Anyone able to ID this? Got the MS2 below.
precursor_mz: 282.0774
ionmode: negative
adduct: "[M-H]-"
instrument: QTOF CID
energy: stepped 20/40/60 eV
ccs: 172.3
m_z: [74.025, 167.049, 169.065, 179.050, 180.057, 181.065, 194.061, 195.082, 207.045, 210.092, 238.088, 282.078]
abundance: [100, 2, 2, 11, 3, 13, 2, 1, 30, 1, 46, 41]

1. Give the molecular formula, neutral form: C16H13NO4
2. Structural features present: carboxylic acid; amide; benzene ring; furan
3. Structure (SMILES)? O=C(O)CNC(=O)Cc1cc2c(ccc3ccccc32)o1
